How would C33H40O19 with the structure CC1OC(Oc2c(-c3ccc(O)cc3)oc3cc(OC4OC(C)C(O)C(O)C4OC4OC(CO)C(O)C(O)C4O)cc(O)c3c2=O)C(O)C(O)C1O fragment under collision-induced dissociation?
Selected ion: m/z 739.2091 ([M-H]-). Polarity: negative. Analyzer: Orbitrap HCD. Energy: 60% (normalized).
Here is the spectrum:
over 30%: 283.0237 [C15H7O6-],285.0395 [C15H9O6-]. 5 to 30%: 255.0289 [C14H7O5-],284.0313 [C15H8O6-]. up to 5%: 151.0029 [C7H3O4-],227.0338.
